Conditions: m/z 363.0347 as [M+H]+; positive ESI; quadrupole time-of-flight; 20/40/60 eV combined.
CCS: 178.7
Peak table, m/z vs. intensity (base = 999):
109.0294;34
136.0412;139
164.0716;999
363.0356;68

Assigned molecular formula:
C16H15BrN2O3
Write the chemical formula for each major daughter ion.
164.0716 C9H10NO2+, 136.0412 C7H6NO2+, 109.0294 C6H5O2+
What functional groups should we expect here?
amide, aniline nitrogen, benzene ring, aryl bromide
Can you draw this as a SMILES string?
O=C(CNc1cccc2c1OCCO2)Nc1ccc(Br)cc1
Substance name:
N-(4-bromophenyl)-2-[(2,3-dihydro-1,4-benzodioxin-5-yl)amino]acetamide
